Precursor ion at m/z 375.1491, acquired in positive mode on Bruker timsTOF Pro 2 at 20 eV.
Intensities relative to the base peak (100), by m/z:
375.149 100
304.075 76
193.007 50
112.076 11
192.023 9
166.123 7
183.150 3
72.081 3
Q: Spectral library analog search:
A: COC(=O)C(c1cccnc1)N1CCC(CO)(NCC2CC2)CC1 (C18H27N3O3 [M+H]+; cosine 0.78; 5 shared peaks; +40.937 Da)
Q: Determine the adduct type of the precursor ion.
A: [M+H]+
Q: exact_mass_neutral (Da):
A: 374.1413
Q: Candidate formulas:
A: C18H22N4O3S (+1.5 ppm), C15H21ClF2N6O (-4.1 ppm), C11H16F6N8 (+4.3 ppm), C14H22N4O8 (-5.2 ppm), C17H27Cl2F3O (+7.3 ppm); 102 CHNOPSFCl formulas within 10 ppm
Q: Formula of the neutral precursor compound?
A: C18H22N4O3S
Q: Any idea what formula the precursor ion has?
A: C18H23N4O3S+
Q: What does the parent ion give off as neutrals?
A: C4H9N (pyrrolidine) to 304.075
Q: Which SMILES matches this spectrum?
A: CSc1[nH]c(=O)c(C(=O)NC2CCC(C(=O)N3CCCC3)C2)cc1C#N
